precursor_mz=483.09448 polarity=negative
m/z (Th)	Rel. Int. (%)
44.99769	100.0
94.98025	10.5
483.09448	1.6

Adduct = [M+HCOO]-
Neutral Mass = 438.0973
Formula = C19H17F3N4O3S
Rdbe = 12
Smiles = c1c(-c2ccccc2)nnn1C1CCN(S(=O)(=O)c2ccc(OC(F)(F)F)cc2)C1
Instrument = Orbitrap ID-X
Collision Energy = NCE 15/20/60 merged
